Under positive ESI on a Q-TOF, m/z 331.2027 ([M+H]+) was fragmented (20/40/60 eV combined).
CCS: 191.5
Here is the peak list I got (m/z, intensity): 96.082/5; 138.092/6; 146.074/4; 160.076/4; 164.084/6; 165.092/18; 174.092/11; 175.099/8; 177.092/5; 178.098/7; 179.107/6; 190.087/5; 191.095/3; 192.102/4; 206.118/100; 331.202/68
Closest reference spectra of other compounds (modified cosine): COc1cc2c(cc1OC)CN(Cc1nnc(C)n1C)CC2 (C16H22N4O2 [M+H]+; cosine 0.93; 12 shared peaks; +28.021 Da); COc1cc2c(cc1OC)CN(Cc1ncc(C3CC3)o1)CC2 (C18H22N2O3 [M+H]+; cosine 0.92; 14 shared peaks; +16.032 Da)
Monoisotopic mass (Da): 330.1943
Give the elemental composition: C19H26N2O3
Which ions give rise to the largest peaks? 206.118 C12H16NO2+; 174.092 C11H12NO+; 165.092 C10H13O2+
Substructure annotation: methoxy; tertiary amine; benzene ring
Can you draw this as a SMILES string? COc1cc2c(cc1OC)CN(Cc1ncc(C(C)(C)C)o1)CC2
